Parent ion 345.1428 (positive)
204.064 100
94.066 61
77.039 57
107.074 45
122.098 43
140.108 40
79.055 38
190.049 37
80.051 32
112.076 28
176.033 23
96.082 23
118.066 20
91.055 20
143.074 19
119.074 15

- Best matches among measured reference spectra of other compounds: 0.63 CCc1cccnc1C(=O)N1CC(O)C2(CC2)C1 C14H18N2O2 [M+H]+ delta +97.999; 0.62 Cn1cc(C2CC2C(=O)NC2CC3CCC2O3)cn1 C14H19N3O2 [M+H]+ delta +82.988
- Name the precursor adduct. [M+H]+
- Formula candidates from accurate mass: C9H19F3N8OS (+0.2 ppm), C12H25ClN2O7 (+1.4 ppm), C16H19F3N2O3 (+2.2 ppm), C13H20N4O7 (+6.8 ppm), C11H17F5N6O (-8.4 ppm); 72 CHNOPSFCl formulas within 10 ppm
- Determine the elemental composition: C16H19F3N2O3
- Assign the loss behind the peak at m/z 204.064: C7H11NO2
- What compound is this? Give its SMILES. CC(C(=O)Nc1ccc(OC(F)(F)F)cc1)N1CC(O)C2(CC2)C1
- Which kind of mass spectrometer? Bruker timsTOF Pro 2
- Collision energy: 60 eV
- Collision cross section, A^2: 184.6
